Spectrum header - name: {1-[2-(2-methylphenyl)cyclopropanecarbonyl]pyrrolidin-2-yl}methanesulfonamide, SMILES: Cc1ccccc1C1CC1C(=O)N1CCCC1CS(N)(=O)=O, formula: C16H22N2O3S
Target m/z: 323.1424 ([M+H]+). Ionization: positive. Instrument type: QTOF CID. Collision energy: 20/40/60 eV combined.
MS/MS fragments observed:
| m/z | rel. int. |
|---|---|
| 70.0653 | 8 |
| 84.0811 | 8 |
| 91.0548 | 25 |
| 115.0549 | 41 |
| 116.0621 | 24 |
| 129.0707 | 6 |
| 131.0862 | 47 |
| 141.0706 | 63 |
| 144.0576 | 70 |
| 148.0435 | 17 |
| 159.0813 | 100 |
| 165.0700 | 87 |
| 167.0652 | 5 |
| 169.0754 | 2 |
| 176.1069 | 4 |
| 242.1538 | 3 |
| 306.1157 | 9 |
| 323.1428 | 21 |
CCS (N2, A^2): 175.3
